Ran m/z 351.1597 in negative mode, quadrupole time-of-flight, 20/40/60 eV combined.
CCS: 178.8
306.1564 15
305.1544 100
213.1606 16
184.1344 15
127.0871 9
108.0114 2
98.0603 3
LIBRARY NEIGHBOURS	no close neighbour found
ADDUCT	[M+HCOO]-
NEUTRAL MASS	306.1613
FORMULA	C13H26N2O4S
PRECURSOR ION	C14H27N2O6S-
NEUTRAL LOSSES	CH2O2 (formic acid from the adduct) to 305.1544
SMILES	CCS(=O)(=O)N1CCCC(C(=O)NC(C)(C)CCO)C1
